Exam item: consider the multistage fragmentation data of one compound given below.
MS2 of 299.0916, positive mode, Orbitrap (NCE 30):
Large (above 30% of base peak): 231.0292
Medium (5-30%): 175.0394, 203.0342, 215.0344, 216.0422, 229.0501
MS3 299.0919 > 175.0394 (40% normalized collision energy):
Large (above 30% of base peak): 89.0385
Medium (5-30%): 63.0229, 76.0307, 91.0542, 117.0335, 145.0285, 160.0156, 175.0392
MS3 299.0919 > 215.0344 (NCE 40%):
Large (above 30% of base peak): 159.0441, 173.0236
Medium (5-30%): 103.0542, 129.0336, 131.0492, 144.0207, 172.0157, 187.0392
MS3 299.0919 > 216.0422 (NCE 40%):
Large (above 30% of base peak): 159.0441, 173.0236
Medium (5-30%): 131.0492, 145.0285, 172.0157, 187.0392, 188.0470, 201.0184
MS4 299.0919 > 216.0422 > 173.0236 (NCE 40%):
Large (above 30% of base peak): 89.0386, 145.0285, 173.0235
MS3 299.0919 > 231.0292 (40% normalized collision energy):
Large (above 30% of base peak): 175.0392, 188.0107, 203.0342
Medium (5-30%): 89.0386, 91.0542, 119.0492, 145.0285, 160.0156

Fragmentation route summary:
C17H15O5+ -(C7H8O2)-> C10H7O3+
C17H15O5+ -(C5H8O)-> C12H7O4+
C17H15O5+ -(C5H7O)-> C12H8O4+ -(C2H3O)-> C10H5O3+
C17H15O5+ -(C5H8)-> C12H7O5+
Precursor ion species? [M+H-H2O]+. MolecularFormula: C17H16O6. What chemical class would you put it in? Furanocoumarins. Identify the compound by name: Apaensin. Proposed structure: C=C(C)C(O)COc1c2ccoc2c(OC)c2oc(=O)ccc12. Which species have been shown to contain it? Angelica dahurica.
